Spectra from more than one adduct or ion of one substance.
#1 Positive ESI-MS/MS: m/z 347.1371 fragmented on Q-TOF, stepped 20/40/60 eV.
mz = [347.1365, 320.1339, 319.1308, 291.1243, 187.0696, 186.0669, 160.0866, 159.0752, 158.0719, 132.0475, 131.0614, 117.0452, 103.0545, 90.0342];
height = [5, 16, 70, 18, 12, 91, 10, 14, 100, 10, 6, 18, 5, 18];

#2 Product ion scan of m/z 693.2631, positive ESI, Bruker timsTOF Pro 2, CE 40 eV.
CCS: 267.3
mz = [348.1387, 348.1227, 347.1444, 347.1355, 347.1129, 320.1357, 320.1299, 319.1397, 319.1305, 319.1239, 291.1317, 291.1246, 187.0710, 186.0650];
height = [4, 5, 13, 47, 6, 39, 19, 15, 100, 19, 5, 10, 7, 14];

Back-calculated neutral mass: 346.1298 from 347.1371 as [M+H]+; 346.1279 from 693.2631 as [2M+H]+.
1. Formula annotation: C17H14N8O
2. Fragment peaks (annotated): from the [M+H]+ precursor, 186.0669 C10H8N3O+; 160.0866 C9H10N3+; 158.0719 C9H8N3+; 90.0342 C6H4N+
3. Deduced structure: Cc1nc(-c2cccc(C(=O)Nc3cccc(-c4nnn[nH]4)c3)c2)n[nH]1
4. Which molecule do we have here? 3-(5-methyl-1H-1,2,4-triazol-3-yl)-N-[3-(1H-1,2,3,4-tetrazol-5-yl)phenyl]benzamide
